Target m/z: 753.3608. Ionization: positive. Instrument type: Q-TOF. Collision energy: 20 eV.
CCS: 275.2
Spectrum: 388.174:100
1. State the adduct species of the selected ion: [2M+Na]+
2. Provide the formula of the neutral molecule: C20H23N5O2
